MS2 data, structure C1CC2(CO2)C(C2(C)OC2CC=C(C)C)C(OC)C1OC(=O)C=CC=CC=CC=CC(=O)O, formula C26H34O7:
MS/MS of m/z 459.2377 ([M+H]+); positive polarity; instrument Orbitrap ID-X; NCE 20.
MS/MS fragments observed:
mz,intensity,formula
69.0697,16,C5H9+
91.0541,25,C7H7+
107.0852,19,C8H11+
125.0959,18,C8H13O+
131.0491,72,C9H7O+
131.0855,20,C10H11+
149.0599,22,C9H9O2+
149.0961,15,C10H13O+
177.0549,100,C10H9O3+
187.1483,19,C14H19+
215.1437,31,C15H19O+
233.1546,24,C15H21O2+
